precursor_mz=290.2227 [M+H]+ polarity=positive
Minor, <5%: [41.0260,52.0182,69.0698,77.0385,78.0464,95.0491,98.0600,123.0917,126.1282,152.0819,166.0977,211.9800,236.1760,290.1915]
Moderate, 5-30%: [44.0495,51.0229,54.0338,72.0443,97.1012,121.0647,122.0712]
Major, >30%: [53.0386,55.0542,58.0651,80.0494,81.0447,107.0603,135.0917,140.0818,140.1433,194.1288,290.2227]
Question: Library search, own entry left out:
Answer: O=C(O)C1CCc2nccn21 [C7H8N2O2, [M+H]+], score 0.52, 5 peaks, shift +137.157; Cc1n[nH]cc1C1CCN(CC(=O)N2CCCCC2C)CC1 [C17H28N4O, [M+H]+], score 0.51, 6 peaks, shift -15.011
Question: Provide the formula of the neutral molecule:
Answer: C17H27N3O
Question: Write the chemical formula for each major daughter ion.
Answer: 194.1288 C10H16N3O+, 140.0818 C6H10N3O+, 135.0917 C8H11N2+, 107.0603 C6H7N2+, 81.0447 C4H5N2+, 58.0651 C3H8N+, 55.0542 C4H7+, 53.0386 C4H5+
Question: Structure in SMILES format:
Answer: CN(CC1CCCCC1)C(=O)Cn1cc(C2CCC2)cn1
Question: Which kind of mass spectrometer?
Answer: Orbitrap ID-X, MSn scans merged into one pseudo-MS2
Question: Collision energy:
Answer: stepped or merged NCE 20/40/45/60
